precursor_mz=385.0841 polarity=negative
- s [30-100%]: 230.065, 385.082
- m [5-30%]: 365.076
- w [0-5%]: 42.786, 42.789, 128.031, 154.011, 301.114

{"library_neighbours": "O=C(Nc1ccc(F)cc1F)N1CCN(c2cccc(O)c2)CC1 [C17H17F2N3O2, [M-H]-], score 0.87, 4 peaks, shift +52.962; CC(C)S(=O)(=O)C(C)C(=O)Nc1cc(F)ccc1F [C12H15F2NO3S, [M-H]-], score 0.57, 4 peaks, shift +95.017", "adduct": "[M-H]-", "candidate_formulas": "C10H17F2N6O6P (-0.4 ppm), C17H17F3N2O3S (+0.5 ppm), C13H24FN2O4PS2 (+3.8 ppm), C18H18F3O4P (+4.9 ppm); 92 CHNOPSFCl formulas within 5 ppm", "formula": "C17H17F3N2O3S", "fragments": "128.031 C6H4F2N-", "smiles": "N(C(C)CC)S(=O)(=O)c1ccc(F)c(C(=O)Nc2ccc(F)c(F)c2)c1", "instrument": "Orbitrap ID-X", "collision_energy": "NCE 20%"}
